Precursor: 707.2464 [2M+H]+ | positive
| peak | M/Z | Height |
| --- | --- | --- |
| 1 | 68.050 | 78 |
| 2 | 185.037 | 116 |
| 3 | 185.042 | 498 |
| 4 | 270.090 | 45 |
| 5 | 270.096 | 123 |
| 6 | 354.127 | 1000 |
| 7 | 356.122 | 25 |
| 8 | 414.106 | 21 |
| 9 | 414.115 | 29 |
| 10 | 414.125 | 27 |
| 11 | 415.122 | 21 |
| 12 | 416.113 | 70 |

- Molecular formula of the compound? C16H17F2N3O4
- SMILES: CCOc1ccc(F)c(C(=O)N2CC(O)CC2c2nc(C)no2)c1F
- Instrument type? Bruker timsTOF Pro 2
- Energy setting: 20/40/60 eV combined
- Collision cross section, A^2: 249.6
